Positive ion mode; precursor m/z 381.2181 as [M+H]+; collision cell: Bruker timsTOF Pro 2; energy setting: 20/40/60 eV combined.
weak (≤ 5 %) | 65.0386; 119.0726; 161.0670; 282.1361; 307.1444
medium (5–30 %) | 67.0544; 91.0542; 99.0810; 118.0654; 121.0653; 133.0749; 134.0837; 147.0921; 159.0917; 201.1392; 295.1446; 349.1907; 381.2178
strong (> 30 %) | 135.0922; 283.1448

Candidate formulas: C23H28N2O3 (+2.2 ppm), C19H32F3O2P (+4.3 ppm), C18H37ClN2S2 (+5.7 ppm), C10H28ClF3N10 (-8.1 ppm); 53 CHNOPSFCl formulas within 10 ppm. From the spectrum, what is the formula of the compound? C23H28N2O3. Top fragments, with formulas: 283.1448 C17H19N2O2+, 135.0922 C8H11N2+, 121.0653 C8H9O+. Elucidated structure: COCC(Nc1ccc2c(c1)N(C(=O)Cc1cccc(OC)c1)CC2)C1CC1. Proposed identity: 1-{6-[(1-cyclopropyl-2-methoxyethyl)amino]-2,3-dihydro-1H-indol-1-yl}-2-(3-methoxyphenyl)ethan-1-one.
